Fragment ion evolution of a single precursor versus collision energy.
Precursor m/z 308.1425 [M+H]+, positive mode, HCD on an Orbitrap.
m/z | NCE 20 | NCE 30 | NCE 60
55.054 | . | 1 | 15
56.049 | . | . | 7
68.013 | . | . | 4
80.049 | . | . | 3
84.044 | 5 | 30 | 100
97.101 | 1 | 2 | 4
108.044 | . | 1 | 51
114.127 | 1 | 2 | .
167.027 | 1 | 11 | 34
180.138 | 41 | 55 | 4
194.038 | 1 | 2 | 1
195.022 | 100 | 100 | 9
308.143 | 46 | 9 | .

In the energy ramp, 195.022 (C8H7N2O2S+) starts as the base peak and 84.044 (C4H6NO+) ends as it.
Write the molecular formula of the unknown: C15H21N3O2S
Top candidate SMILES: O=C(CC1CSc2nccc(=O)n21)NC1CCCCCC1
